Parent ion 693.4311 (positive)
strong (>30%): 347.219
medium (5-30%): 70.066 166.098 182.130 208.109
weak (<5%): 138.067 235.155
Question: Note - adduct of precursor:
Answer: [2M+H]+
Question: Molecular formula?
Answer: C17H26N6O2
Question: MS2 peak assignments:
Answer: 347.219 C17H27N6O2+, 235.155 C12H19N4O+, 208.109 C10H14N3O2+, 182.130 C9H16N3O+, 166.098 C8H12N3O+, 70.066 C4H8N+
Question: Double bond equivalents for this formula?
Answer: 8
Question: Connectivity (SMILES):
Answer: CC(C)Cn1cc(NC(=O)N2CCCC2c2noc(C(C)C)n2)cn1
Question: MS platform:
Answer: Bruker timsTOF Pro 2
Question: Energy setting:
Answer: stepped 20/40/60 eV
Question: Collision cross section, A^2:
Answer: 278.0
